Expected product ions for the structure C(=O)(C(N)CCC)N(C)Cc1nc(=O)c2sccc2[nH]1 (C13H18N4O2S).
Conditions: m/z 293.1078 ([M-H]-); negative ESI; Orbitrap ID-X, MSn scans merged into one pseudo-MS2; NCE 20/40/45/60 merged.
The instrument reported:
TALL at m/z 194.039 [C8H8N3OS-], 293.107 [C13H17N4O2S-].
MEDIUM at m/z 41.998 [CNO-], 81.976, 107.991, 150.997 [C6H3N2OS-], 164.005 [C7H4N2OS-], 165.013 [C7H5N2OS-].
